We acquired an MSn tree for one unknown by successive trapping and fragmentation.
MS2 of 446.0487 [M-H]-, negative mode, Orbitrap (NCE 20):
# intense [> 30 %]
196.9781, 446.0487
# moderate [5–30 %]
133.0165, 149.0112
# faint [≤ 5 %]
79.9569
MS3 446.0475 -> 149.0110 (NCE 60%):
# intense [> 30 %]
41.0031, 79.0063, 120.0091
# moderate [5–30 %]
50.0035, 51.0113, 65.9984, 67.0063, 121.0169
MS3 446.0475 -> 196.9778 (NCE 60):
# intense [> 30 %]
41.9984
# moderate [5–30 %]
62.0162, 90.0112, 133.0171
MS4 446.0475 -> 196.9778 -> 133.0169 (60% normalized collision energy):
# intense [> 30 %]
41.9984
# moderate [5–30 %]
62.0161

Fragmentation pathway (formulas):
C19H16N3O6S2- -(C12H13N2O2S)-> C7H3NO4S- -(O2S)-> C7H3NO2-
Formula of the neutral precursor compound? C19H17N3O6S2. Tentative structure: COc1ccc(CN(c2nccs2)S(=O)(=O)c2ccc3[nH]c(=O)oc3c2)c(OC)c1.
